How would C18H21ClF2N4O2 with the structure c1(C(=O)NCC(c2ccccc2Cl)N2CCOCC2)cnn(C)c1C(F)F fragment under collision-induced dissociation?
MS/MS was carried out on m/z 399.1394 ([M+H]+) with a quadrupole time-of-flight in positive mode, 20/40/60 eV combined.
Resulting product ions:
Strong (over 30%)	159.037	312.072
Medium (5 to 30%)	399.140
Weak (up to 5%)	125.016
CCS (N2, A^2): 188.4
